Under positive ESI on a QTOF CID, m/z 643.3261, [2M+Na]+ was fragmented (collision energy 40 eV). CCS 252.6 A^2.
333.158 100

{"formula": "C19H22N2O2", "precursor_ion": "C38H44N4NaO4+"}
